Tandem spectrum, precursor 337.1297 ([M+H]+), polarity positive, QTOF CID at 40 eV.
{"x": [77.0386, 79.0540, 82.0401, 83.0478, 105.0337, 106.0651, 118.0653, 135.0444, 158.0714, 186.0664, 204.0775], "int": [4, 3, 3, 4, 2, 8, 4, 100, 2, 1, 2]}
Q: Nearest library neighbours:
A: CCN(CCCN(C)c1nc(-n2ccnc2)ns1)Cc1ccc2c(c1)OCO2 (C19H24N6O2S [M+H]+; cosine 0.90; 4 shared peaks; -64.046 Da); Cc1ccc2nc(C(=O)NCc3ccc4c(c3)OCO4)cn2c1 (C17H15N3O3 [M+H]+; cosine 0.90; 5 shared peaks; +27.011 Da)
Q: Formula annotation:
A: C18H16N4O3
Q: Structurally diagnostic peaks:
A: 135.0444 = methylenedioxybenzyl or methoxybenzoyl; 77.0386 = phenyl
Q: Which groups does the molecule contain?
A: amide, benzene ring
Q: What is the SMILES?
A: O=C(Cn1cncn1)N(Cc1ccc2c(c1)OCO2)c1ccccc1
